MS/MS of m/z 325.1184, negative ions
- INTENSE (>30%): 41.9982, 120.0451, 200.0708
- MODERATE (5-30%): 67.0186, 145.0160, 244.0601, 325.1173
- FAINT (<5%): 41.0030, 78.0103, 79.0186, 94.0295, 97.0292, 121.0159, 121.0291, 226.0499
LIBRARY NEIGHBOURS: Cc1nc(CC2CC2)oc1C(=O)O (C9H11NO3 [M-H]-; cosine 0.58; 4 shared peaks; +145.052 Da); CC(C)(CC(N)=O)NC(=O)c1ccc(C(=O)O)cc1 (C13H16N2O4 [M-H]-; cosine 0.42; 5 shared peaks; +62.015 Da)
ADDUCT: [M-H]-
NEUTRAL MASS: 326.1267
FORMULA: C18H18N2O4
DIAGNOSTIC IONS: 41.9982 = cyanate
RDBE: 11
SMILES: CC(C)CNC(=O)c1ccc2c(c1)C(=O)N(Cc1ccco1)C2=O
INSTRUMENT: Orbitrap ID-X, MSn scans merged into one pseudo-MS2
COLLISION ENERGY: merged NCE 20/30/40/60
